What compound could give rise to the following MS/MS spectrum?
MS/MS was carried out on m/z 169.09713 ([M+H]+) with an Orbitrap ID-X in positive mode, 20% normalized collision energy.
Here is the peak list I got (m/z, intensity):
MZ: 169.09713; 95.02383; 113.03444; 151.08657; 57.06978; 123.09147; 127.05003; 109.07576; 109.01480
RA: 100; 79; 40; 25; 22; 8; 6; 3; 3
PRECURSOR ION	C8H13N2O2+
DIAGNOSTIC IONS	57.06978 = butyl cation
FORMULA	C8H12N2O2
SMILES	CCC(C)n1ccc(C(=O)O)n1
